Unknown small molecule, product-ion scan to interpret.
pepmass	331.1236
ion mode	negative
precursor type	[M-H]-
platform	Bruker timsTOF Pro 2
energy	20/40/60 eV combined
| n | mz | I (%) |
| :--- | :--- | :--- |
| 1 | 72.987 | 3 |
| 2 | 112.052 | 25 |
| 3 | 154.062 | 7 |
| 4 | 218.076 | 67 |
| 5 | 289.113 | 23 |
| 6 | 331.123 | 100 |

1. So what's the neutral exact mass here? 332.1307
2. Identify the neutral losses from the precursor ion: C2H2O (ketene) to 289.113
3. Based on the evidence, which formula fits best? C16H20N4O2S
4. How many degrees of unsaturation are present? 9
5. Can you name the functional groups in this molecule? amide, benzene ring
6. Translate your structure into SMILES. CC(=O)NC(C)C(=O)Nc1nnc(C(C)(C)c2ccccc2)s1
7. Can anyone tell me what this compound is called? 2-acetamido-N-[5-(2-phenylpropan-2-yl)-1,3,4-thiadiazol-2-yl]propanamide
